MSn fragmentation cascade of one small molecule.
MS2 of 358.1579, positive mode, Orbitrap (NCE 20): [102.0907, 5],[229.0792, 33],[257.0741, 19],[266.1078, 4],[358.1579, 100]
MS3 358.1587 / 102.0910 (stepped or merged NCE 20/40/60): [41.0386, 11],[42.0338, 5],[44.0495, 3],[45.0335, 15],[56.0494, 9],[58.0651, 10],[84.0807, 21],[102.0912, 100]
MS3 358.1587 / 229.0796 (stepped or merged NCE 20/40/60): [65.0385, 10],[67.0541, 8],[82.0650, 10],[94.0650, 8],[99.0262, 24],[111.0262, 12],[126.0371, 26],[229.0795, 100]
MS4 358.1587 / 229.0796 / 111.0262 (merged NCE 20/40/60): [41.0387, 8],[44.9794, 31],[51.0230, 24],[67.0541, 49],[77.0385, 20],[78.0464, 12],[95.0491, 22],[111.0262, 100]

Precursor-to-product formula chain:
C19H24N3O2S+, minus C14H12N2OS gives C5H12NO+
C19H24N3O2S+, minus C6H11NO2 gives C13H13N2S+
Question: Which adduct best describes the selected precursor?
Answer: [M+H]+
Question: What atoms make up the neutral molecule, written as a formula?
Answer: C19H23N3O2S
Question: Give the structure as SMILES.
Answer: CC1CN(C(=O)C2CCCc3sc(Nc4ccccc4)nc32)CCO1
